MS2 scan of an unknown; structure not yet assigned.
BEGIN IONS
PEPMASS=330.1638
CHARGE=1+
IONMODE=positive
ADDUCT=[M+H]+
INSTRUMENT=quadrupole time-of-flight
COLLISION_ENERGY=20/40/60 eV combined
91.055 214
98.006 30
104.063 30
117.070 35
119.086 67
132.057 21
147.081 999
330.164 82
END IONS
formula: C18H23N3OS
smiles: CC(C)c1ccc(C(=O)N2CCN(Cc3cncs3)CC2)cc1
